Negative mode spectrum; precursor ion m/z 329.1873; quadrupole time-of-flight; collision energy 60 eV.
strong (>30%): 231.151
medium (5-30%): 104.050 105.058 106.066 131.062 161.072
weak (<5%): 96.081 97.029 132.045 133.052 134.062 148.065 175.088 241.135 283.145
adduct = [M-H]-
formula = C19H26N2O3
smiles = Cc1cc(C(=O)N2CCC(C)CC2)ccc1NC(=O)C1(O)CCC1
